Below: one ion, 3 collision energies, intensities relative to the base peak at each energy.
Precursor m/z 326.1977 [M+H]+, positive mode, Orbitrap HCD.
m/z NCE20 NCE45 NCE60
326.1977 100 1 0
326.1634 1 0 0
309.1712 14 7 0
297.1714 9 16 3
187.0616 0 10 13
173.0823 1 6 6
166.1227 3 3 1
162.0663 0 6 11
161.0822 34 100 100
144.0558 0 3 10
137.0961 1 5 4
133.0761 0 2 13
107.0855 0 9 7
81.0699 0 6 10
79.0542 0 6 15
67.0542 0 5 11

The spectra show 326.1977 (C18H24N5O+) as the strongest signal at low energy, with 161.0822 (C8H9N4+) taking its place at high energy.
1. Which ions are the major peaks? 309.1712 C18H21N4O+; 297.1714 C17H21N4O+; 187.0616 C9H7N4O+; 161.0822 C8H9N4+; 144.0558 C8H6N3+; 133.0761 C8H9N2+; 81.0699 C6H9+; 79.0542 C6H7+
2. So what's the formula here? C18H23N5O
3. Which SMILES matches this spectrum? O=C(CC1CNC2CCCCC12)Nc1cncc(-c2ccn[nH]2)c1
